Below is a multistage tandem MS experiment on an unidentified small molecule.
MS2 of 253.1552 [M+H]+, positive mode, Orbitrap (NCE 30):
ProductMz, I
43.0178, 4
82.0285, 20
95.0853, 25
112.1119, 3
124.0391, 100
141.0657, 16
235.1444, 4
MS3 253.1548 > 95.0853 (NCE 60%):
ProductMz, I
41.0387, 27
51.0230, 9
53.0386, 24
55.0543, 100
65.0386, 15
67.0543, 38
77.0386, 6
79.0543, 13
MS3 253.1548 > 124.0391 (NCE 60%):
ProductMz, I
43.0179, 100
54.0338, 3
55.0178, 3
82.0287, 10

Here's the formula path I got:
C13H21N2O3+ -(C6H10N2O3)-> C7H11+
C13H21N2O3+ -(C7H15NO)-> C6H6NO2+
Formula: C13H20N2O3
Smiles: Cc1noc(C)c1C(=O)NCC1(CO)CCCC1
